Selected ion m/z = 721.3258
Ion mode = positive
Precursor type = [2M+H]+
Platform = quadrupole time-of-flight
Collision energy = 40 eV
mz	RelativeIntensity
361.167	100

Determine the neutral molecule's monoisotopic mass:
360.1586
Give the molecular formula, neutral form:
C21H20N4O2
